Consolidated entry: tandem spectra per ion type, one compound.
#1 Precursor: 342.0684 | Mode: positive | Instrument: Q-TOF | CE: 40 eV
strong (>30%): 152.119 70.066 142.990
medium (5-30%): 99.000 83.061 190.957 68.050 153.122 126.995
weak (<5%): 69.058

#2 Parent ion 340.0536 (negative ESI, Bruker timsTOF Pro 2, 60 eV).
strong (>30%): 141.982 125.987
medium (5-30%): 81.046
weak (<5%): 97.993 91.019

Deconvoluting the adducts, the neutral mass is 341.0611 from 342.0684 as [M+H]+; 341.0609 from 340.0536 as [M-H]-.
Q: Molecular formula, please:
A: C14H16ClN3O3S
Q: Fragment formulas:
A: from the [M-H]- precursor, 81.046 C4H5N2-
Q: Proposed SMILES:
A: Cc1cnn(C2CCN(S(=O)(=O)c3cccc(Cl)c3O)C2)c1
